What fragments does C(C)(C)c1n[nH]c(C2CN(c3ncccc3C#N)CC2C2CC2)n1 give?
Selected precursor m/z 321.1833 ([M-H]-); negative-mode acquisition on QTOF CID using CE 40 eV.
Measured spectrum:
190.1350 100
174.1039 45
123.0799 27
188.1196 22
321.1844 16
253.1209 14
118.0412 10
149.0958 9
305.1536 9
176.1184 4
184.0875 4
173.0954 4
264.1246 3
182.0617 3
226.1095 2
132.0562 2
Ion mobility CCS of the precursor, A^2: 186.1
